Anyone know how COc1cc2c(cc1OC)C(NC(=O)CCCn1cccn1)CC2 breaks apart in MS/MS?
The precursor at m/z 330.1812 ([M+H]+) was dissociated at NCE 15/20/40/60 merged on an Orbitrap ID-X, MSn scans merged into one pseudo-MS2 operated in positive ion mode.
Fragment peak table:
77.039 9 C6H5+
78.046 4 C6H6+
86.060 7 C4H8NO+
91.054 13 C7H7+
95.049 4 C6H7O+
103.054 30 C8H7+
105.070 4 C8H9+
115.054 9 C9H7+
116.062 3 C9H8+
117.070 7 C9H9+
119.049 5 C8H7O+
121.065 10 C8H9O+
131.049 24 C9H7O+
133.065 5 C9H9O+
137.071 3 C7H9N2O+
145.065 3 C10H9O+
146.073 40 C10H10O+
147.081 3 C10H11O+
162.068 5 C10H10O2+
177.091 100 C11H13O2+
